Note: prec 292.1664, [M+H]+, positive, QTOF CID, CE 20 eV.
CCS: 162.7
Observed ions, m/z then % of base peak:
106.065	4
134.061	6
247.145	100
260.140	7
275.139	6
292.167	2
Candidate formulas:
C15H21N3O3 (+2.9 ppm), C10H22ClN7O (+5.8 ppm), C9H22N7O2P (+6.4 ppm), C15H24ClF2N (+8.9 ppm); 15 CHNOPSFCl formulas within 10 ppm
Which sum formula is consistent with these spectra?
C15H21N3O3
Major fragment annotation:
260.140 C14H18N3O2+, 247.145 C14H19N2O2+, 134.061 C8H8NO+
State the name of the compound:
1-(3-ethylpyridine-2-carbonyl)-2-(methoxymethyl)pyrrolidine-2-carboxamide
Best-matching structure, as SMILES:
CCc1cccnc1C(=O)N1CCCC1(COC)C(N)=O
